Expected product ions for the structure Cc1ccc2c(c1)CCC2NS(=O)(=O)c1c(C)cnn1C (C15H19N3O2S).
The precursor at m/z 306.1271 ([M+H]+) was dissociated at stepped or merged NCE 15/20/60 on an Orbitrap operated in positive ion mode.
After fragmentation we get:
DOMINANT (>30%): [97.0758 [C5H9N2+]	176.0489 [C5H10N3O2S+]]
INTERMEDIATE (5-30%): [56.0492 [C3H6N+]	95.0601 [C5H7N2+]	96.0679 [C5H8N2+]	131.0854 [C10H11+]]
MINOR (<5%): [91.0539 [C7H7+]	306.1284 [C15H20N3O2S+]]
